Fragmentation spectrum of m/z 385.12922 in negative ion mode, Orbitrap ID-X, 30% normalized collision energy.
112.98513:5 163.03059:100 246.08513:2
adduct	[M-H]-
candidate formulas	C17H18F4N4O2 (-0.2 ppm), C18H14N10O (+3.3 ppm), C15H31O5PS2 (+3.7 ppm), C10H15F5N10O (+3.8 ppm), C14H20ClFN8O2 (-4.4 ppm); 65 CHNOPSFCl formulas within 5 ppm
formula	C17H18F4N4O2
name	1-{[5-(4-fluorophenyl)-1,2,4-oxadiazol-3-yl]methyl}-N-(2,2,2-trifluoroethyl)piperidine-4-carboxamide
smiles	O=C(NCC(F)(F)F)C1CCN(Cc2noc(-c3ccc(F)cc3)n2)CC1
